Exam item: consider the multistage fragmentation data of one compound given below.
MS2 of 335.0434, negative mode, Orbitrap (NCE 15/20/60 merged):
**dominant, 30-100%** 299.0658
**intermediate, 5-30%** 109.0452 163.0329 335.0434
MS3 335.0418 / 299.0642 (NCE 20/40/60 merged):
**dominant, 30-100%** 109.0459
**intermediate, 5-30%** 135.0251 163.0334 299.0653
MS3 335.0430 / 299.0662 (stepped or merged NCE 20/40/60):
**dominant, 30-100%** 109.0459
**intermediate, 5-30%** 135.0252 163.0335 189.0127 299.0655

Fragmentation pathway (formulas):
C16H13ClFN2OS-, minus ClH gives C16H12FN2OS-
C16H13ClFN2OS-, minus ClH gives C16H12FN2OS-
ADDUCT	[M+Cl]-
FORMULA	C16H13FN2OS
SMILES	Cc1nc2ccc(NC(=O)Cc3ccc(F)cc3)cc2s1
